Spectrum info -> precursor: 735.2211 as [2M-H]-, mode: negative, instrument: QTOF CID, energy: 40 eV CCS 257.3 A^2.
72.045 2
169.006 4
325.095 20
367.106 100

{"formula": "C17H21ClN2O5", "rdbe": "8", "smiles": "CC(=O)N(CC(=O)O)CC1CN(C(=O)c2cccc(Cl)c2C)CCO1"}
